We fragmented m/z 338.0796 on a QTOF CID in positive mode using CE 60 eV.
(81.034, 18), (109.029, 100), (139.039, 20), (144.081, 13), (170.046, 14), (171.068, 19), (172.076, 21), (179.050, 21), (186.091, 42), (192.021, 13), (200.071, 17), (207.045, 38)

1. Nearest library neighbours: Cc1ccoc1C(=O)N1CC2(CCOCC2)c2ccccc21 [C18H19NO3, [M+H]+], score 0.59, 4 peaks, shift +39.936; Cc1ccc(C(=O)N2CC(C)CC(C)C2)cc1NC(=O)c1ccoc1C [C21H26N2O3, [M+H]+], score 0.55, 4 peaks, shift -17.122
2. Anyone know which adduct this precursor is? [M+H]+
3. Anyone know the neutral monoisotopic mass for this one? 337.0717
4. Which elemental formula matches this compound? C16H16ClNO5
5. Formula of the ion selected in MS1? C16H17ClNO5+
6. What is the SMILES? o1ccc(C(=O)N(C)c2ccc(OC)c(Cl)c2)c1CC(=O)OC
